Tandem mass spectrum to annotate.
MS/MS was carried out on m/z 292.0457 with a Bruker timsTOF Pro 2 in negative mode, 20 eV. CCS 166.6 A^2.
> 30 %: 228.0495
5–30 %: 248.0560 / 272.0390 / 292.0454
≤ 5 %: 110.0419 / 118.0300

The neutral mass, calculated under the [M-H]- assumption, is 292.0457 + 1.0073 = 293.0530 Da.
Accurate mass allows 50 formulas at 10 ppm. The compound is C14H12FNO3S (+2.7 ppm, 9 rings plus double bonds).
Fragment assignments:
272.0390 C14H10NO3S-, loss of hydrogen fluoride (FH)
248.0560 C13H11FNOS-, loss of carbon dioxide (CO2)
110.0419 C6H5FN-, loss of C8H6O3S
Observed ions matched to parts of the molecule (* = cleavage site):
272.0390 *c1ccc(C(=O)O)cc1NC(=O)C(C)c1ccsc1
248.0560 *c1ccc(F)c(NC(=O)C(C)c2ccsc2)c1
110.0419 *Nc1cc(*)ccc1F
Note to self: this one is CC(C(=O)Nc1cc(C(=O)O)ccc1F)c1ccsc1, C14H12FNO3S.
